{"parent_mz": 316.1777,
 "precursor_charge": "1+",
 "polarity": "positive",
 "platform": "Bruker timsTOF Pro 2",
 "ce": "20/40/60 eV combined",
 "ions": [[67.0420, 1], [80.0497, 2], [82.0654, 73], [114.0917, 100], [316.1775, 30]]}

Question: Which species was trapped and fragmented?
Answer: [M+H]+
Question: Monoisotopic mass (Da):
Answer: 315.1695
Question: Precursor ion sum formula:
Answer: C16H22N5O2+
Question: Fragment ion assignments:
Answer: 114.0917 C6H12NO+; 82.0654 C5H8N+
Question: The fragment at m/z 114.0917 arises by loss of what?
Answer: C10H10N4O
Question: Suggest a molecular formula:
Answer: C16H21N5O2
Question: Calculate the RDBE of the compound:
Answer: 9
Question: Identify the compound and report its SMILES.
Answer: C(c1ccncc1)n1ccc(NC(=O)C2CC(OC)CN2C)n1
